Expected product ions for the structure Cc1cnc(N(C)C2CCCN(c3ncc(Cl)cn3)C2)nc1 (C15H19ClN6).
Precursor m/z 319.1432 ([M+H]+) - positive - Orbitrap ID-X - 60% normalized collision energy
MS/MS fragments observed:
**above 30% of base peak** 142.0163 168.0320 196.0633
**5-30%** 55.0539 67.0538 130.0163 140.0007
**below 5%** 131.0003 148.0865 154.0163 194.0477
